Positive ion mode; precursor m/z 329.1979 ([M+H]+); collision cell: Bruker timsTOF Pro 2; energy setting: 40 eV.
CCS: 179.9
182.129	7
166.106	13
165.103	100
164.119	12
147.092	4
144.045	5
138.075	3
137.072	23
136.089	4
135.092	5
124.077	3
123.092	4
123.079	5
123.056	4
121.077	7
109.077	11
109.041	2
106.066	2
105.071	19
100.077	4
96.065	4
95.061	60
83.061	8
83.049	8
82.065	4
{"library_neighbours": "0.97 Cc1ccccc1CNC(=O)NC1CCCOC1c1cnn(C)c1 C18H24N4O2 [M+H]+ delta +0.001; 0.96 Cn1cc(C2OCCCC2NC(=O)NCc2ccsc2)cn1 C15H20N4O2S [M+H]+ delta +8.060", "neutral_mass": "328.1899", "formula": "C18H24N4O2", "fragments": "165.103 C9H13N2O+; 164.119 C9H14N3+; 137.072 C7H9N2O+; 105.071 C8H9+; 95.061 C5H7N2+", "smiles": "CC(NC(=O)NC1CCCOC1c1cnn(C)c1)c1ccccc1"}
